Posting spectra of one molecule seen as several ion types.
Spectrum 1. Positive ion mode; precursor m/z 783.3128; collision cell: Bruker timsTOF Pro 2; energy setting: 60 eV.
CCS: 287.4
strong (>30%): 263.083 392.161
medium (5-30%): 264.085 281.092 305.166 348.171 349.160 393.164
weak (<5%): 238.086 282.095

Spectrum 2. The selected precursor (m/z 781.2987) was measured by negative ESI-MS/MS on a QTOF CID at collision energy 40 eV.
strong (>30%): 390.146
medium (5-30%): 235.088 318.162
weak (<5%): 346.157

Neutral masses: 391.1528 from 783.3128 as [2M+H]+, 391.1530 from 781.2987 as [2M-H]-.
What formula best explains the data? C22H21N3O4
Main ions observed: from the [2M-H]- precursor, 390.146 C22H20N3O4-; 318.162 C20H20N3O-; 235.088 C15H11N2O-
Proper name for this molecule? (2R)-1-{4-[5-(4-methylphenyl)-1,3,4-oxadiazol-2-yl]benzoyl}piperidine-2-carboxylic acid
Annotation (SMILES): Cc1ccc(-c2nnc(-c3ccc(C(=O)N4CCCCC4C(=O)O)cc3)o2)cc1
